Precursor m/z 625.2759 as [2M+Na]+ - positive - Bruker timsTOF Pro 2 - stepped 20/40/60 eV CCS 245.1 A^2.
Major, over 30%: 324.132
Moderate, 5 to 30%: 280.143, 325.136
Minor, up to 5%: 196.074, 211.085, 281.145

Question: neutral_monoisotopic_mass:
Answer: 301.1426
Question: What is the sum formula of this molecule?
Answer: C16H19N3O3
Question: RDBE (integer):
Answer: 9
Question: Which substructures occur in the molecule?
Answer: lactam, benzene ring
Question: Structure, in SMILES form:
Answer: CCCc1nn(C2CCCN(c3ccccc3)C2=O)c(=O)o1
Question: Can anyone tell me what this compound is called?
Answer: 3-(2-oxo-5-propyl-2,3-dihydro-1,3,4-oxadiazol-3-yl)-1-phenylpiperidin-2-one
